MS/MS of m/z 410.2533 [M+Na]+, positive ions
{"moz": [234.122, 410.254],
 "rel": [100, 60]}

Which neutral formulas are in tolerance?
C21H33N5O2 (+1.7 ppm), C15H35F2N5O4 (-4.2 ppm), C21H38FNO2S (+8.7 ppm); 20 CHNOPSFCl formulas within 10 ppm
What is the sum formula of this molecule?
C21H33N5O2
Q: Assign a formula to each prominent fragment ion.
234.122 C10H17N3NaO2+
Q: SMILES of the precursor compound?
CN(C)C(=O)CN1CCC(NC(=O)N2CCC(Cc3cccnc3)CC2)CC1
Instrument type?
Bruker timsTOF Pro 2
CE:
40 eV
CCS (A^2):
201.3
